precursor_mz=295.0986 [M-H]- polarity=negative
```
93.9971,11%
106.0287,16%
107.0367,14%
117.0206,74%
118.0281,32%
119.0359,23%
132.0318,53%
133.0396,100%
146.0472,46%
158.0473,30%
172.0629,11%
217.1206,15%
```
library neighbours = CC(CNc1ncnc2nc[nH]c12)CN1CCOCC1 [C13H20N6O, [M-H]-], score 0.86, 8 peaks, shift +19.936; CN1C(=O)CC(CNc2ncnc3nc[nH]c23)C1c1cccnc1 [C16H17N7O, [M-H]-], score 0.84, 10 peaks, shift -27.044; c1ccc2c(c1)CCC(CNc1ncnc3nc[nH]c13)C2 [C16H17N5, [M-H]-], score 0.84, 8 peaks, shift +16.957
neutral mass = 296.1055
formula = C11H16N6O2S
groups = sulfonamide, pyrrolidine, imidazole, pyrimidine
smiles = CS(=O)(=O)N1CCCC1CNc1ncnc2nc[nH]c12
instrument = Bruker timsTOF Pro 2
collision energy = 60 eV
ccs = 163.8
